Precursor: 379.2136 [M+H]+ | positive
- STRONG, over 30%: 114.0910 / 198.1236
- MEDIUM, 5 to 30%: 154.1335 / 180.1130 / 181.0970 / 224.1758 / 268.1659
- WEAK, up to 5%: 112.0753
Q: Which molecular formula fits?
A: C19H27FN4O3
Q: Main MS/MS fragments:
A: 268.1659 C13H22N3O3+, 198.1236 C9H16N3O2+, 181.0970 C9H13N2O2+, 180.1130 C9H14N3O+, 114.0910 C6H12NO+
Q: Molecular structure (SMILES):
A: CC(C)C(=O)NCCNC(=O)C1CCCN(C(=O)Nc2ccccc2F)C1
Q: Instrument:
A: Orbitrap ID-X
Q: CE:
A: 30% (normalized)
